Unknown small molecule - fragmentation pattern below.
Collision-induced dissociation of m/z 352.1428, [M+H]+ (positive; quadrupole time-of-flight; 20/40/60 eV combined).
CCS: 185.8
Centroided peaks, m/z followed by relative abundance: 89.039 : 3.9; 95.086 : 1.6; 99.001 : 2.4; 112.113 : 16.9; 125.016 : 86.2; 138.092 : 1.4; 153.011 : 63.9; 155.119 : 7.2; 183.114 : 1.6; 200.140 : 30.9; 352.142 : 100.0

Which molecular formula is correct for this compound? C17H22ClN3O3
Elucidated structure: C1CC(CNC(=O)C(=O)NC2COc3ccc(Cl)cc32)CCCN1
